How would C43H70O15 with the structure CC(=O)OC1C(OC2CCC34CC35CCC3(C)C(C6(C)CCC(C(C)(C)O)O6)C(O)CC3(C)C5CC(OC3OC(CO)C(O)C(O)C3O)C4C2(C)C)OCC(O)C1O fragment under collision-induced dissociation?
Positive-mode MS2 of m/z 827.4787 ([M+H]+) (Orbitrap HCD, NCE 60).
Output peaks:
69.0333;0.441 C4H5O+
71.0489;0.399 C4H7O+
85.0282;0.736 C4H5O2+
97.0282;1.000 C5H5O2+
107.0853;0.321 C8H11+
115.0388;0.757 C5H7O3+
125.0959;0.279 C8H13O+
157.0495;0.230 C7H9O4+
